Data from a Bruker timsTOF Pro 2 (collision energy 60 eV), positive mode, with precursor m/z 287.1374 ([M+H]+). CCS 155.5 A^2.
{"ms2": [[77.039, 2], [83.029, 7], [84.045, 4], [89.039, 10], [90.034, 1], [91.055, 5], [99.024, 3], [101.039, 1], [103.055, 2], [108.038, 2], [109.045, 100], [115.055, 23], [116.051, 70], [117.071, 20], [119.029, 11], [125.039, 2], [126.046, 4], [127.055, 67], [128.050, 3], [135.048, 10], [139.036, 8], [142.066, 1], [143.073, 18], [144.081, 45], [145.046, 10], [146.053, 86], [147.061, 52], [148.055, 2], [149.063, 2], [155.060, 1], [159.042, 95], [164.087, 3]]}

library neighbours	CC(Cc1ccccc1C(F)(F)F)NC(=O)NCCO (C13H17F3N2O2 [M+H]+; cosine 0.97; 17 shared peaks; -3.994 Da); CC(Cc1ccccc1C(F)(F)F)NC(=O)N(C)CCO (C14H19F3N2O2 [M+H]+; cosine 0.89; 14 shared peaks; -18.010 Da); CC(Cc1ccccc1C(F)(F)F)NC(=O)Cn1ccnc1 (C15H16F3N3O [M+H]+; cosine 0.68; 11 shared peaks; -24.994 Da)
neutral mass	286.1293
candidate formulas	C14H17F3N2O (+2.9 ppm), C9H24ClN4O2P (-8.4 ppm), C10H24Cl2N4O (-9.1 ppm); 30 CHNOPSFCl formulas within 10 ppm
formula	C14H17F3N2O
precursor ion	C14H18F3N2O+
fragments	159.042 C8H6F3+, 147.061 C10H8F+, 146.053 C10H7F+, 144.081 C10H10N+, 143.073 C10H9N+, 119.029 C8H4F+, 115.055 C9H7+, 109.045 C7H6F+
smiles	FC(F)(F)c1ccccc1CC(C)NC(=O)N1CCC1
